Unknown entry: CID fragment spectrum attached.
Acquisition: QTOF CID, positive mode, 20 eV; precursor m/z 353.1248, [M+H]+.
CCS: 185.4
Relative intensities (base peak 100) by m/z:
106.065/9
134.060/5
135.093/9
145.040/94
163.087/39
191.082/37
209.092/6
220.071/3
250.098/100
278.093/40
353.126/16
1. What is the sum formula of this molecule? C18H16N4O4
2. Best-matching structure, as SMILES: O=C(O)CNC(=O)Cc1ccc(NC(=O)c2n[nH]c3ccccc23)cc1
3. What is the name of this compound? 2-{2-[4-(1H-indazole-3-amido)phenyl]acetamido}acetic acid
